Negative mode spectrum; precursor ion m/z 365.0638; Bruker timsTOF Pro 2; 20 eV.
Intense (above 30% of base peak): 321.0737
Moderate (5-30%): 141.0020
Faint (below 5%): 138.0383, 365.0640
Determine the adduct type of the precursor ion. [M-H]-. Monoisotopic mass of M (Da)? 366.0708. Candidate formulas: C16H18N2O4S2 (+0.8 ppm), C11H11ClF4N8 (-5.6 ppm), C15H21F2O2PS2 (+6.0 ppm), C9H23N2O7PS2 (+7.2 ppm), C12H16ClFN4O6 (-8.6 ppm); 157 CHNOPSFCl formulas within 10 ppm. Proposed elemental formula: C16H18N2O4S2. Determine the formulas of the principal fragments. 321.0737 C15H17N2O2S2-, 141.0020 C6H5O2S-. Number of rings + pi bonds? 9. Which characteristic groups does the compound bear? carboxylic acid; tertiary amine; sulfonamide; benzene ring; piperazine; thiophene. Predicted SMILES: O=C(O)c1sccc1CN1CCN(S(=O)(=O)c2ccccc2)CC1.
